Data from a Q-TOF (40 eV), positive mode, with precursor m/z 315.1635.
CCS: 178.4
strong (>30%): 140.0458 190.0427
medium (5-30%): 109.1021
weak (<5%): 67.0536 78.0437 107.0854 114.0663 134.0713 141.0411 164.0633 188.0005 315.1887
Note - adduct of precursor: [M+H-H2O]+. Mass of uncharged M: 332.1660. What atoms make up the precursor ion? C14H21F2N4O2+. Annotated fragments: 190.0427 C6H6F2N3O2+; 140.0458 C5H6N3O2+; 109.1021 C8H13+. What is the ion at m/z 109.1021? C8H13+. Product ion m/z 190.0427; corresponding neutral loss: C8H15N. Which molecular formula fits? C14H22F2N4O3. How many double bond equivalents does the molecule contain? 5. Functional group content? alcohol, urea, pyrazole. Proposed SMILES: Cn1nc(NC(=O)NCC2(O)CCCCCC2)cc1OC(F)F.
